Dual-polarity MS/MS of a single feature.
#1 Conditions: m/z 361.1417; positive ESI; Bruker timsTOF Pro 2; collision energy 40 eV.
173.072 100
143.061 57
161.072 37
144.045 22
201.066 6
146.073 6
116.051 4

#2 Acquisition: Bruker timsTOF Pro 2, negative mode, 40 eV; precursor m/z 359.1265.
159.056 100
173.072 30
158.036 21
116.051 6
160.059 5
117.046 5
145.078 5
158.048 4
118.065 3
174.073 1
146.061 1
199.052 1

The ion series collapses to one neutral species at 360.1344 from 361.1417 as [M+H]+; 360.1338 from 359.1265 as [M-H]-.
formula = C19H16N6O2
fragments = from the [M-H]- precursor, 173.072 C10H9N2O-; 159.056 C9H7N2O-; 145.078 C9H9N2-; 117.046 C7H5N2-; 116.051 C8H6N-
smiles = Cc1cccc2c(=O)n(CC(=O)Nc3ccc(-n4cncn4)cc3)cnc12
